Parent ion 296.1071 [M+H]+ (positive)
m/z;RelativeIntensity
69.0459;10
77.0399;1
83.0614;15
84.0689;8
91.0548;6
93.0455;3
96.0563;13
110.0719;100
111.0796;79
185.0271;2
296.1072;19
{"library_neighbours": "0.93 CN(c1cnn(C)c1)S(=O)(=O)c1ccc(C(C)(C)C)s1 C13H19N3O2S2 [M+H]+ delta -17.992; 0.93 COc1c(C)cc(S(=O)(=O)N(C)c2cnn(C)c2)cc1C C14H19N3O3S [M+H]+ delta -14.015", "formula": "C13H17N3O3S", "rdbe": "7", "groups": "methoxy; sulfonamide; benzene ring; pyrazole", "smiles": "COc1ccc(C)cc1S(=O)(=O)N(C)c1cnn(C)c1", "instrument": "Bruker timsTOF Pro 2", "collision_energy": "stepped 20/40/60 eV", "ccs": "167.6"}
